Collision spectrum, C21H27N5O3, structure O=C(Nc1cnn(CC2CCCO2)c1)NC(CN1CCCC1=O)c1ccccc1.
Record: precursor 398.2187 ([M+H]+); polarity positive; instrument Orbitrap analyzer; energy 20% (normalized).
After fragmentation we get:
	168.1132; 999 [C8H14N3O+]
	188.1072; 449 [C12H14NO+]
	205.1338; 64 [C12H17N2O+]
	231.1133; 120 [C13H15N2O2+]
